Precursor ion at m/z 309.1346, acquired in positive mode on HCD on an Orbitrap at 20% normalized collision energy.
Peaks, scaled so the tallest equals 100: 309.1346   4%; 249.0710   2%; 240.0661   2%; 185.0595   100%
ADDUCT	[M+H]+
FORMULA	C17H16N4O2
PRECURSOR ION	C17H17N4O2+
FRAGMENTS	185.0595 C12H9O2+
SMILES	COc1cc2ccccc2cc1C(=O)N1CC(n2nccn2)C1
